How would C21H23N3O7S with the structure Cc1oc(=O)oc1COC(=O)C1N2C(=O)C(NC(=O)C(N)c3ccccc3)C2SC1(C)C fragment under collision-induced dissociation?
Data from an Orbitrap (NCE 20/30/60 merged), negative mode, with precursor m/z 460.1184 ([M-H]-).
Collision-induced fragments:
41.9981   6% | 74.0064   23% | 95.0245   15% | 99.0016   5% | 173.0475   10% | 189.0661   67% | 197.0382   4% | 207.0588   100% | 230.0925   5% | 256.0720   6% | 274.0826   13% | 330.0909   5%
